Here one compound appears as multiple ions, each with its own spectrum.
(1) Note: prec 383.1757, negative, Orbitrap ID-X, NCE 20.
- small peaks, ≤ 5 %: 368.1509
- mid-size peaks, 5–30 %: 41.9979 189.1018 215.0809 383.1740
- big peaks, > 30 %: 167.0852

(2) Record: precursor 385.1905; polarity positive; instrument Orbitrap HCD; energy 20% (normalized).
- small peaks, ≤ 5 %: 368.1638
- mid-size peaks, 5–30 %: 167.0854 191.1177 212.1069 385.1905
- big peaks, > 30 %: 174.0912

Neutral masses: 384.1830 from 383.1757 as [M-H]-; 384.1832 from 385.1905 as [M+H]+.
{"formula": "C25H24N2O2", "fragments": "from the [M-H]- precursor, 368.1509 C24H20N2O2-; 215.0809 C12H11N2O2-; 189.1018 C11H13N2O-; 167.0852 C13H11-; 41.9979 CNO-", "class": "Diphenylmethanes", "smiles": "COc1ccc2[nH]cc(CCNC(=O)C(c3ccccc3)c3ccccc3)c2c1"}
